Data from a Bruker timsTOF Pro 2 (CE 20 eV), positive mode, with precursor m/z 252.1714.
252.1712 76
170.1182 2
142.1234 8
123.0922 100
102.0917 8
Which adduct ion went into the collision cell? [M+H]+
What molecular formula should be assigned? C13H21N3O2
Formula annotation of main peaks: 142.1234 C8H16NO+, 123.0922 C7H11N2+, 102.0917 C5H12NO+
Proposed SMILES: Cn1cc(C(C)(C)C(=O)N2CC(C)(CO)C2)cn1
